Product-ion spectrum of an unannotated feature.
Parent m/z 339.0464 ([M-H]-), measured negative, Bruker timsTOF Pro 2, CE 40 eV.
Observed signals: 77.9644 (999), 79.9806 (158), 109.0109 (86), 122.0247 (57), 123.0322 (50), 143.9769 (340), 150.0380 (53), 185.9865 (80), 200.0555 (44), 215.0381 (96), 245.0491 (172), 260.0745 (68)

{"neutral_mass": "340.0551", "fragments": "185.9865 C6H4NO4S-, 143.9769 C4H2NO3S-, 109.0109 C6H5S-, 79.9806 H2NO2S-, 77.9644 NO2S-", "formula": "C14H16N2O4S2", "rdbe": "8", "groups": "amide; sulfonamide; furan; thiophene", "smiles": "Cc1oc(S(N)(=O)=O)cc1C(=O)N1CCc2sccc2C1C"}
